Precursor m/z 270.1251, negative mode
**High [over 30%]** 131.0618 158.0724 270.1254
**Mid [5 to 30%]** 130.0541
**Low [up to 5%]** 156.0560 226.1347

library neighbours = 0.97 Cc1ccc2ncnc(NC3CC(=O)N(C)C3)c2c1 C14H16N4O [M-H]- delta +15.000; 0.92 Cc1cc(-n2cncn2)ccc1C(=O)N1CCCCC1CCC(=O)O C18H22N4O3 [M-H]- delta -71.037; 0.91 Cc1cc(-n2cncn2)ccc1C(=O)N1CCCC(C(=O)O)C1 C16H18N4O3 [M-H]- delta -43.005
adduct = [M-H]-
candidate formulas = C15H17N3O2 (+1.1 ppm), C8H17N9S (-1.4 ppm), C10H18ClN7 (+4.3 ppm), C7H22ClN7S (-8.2 ppm), C9H22ClN3O4 (+9.2 ppm); 20 CHNOPSFCl formulas within 10 ppm
formula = C15H17N3O2
smiles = Cc1ccc2ncnc(NC3CCCC3C(=O)O)c2c1
name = rac-(1R,2S)-2-[(6-methylquinazolin-4-yl)amino]cyclopentane-1-carboxylic acid
instrument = Bruker timsTOF Pro 2
collision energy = stepped 20/40/60 eV
ccs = 167.6
